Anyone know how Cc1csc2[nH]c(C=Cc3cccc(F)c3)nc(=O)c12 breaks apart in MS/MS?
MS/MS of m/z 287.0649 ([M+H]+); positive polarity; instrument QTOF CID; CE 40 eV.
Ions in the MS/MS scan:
287.066 | 27 <C15H12FN2OS+>
148.057 | 100
140.017 | 100
128.050 | 25
121.046 | 13 <C8H6F+>
112.022 | 26
101.039 | 8
85.011 | 6
CCS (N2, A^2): 167.0
